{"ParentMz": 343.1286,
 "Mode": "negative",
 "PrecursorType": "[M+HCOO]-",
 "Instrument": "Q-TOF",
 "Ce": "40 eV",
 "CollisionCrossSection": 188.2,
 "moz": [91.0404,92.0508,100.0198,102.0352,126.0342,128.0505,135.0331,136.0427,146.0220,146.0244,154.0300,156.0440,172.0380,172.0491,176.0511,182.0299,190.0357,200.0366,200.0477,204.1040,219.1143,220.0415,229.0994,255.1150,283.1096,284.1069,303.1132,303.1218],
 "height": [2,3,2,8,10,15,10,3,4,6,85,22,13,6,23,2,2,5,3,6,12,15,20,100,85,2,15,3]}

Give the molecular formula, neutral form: C17H18N2O3
Q: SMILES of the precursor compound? COC(=O)C(C)(CNC(=O)c1ccncc1)c1ccccc1
